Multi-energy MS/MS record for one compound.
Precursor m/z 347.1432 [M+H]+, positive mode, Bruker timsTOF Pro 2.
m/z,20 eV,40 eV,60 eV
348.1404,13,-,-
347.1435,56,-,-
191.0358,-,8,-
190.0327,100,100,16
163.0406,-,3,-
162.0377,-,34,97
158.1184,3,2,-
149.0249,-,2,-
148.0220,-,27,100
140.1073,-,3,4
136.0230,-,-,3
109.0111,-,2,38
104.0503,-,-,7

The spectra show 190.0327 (C10H8NOS+) as the strongest signal at low energy, with 148.0220 (C8H6NS+) taking its place at high energy.
Give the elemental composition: C18H22N2O3S. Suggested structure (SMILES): O=C(O)CCC1CCCCN1C(=O)CCc1nc2ccccc2s1.
